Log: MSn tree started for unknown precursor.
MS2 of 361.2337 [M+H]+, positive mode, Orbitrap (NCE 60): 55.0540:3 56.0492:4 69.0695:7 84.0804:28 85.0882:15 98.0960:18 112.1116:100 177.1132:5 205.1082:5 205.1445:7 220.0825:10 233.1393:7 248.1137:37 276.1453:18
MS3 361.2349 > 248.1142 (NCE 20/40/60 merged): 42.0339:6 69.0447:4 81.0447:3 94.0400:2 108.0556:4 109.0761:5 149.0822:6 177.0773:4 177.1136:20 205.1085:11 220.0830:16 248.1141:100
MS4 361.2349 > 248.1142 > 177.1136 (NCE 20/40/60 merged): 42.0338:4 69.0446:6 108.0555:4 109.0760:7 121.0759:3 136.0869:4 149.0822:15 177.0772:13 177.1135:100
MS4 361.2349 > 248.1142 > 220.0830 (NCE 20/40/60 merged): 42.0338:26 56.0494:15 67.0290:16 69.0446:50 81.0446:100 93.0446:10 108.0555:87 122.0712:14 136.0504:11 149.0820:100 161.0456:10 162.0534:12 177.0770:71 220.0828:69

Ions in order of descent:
C18H29N6O2+ -(C7H15N)-> C11H14N5O2+ -(C2H4)-> C9H10N5O2+
{"formula": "C18H28N6O2", "smiles": "Cn1c(=O)[nH]c(=O)c2c1nc(N1CCCCC1)n2CCN1CCCCC1"}
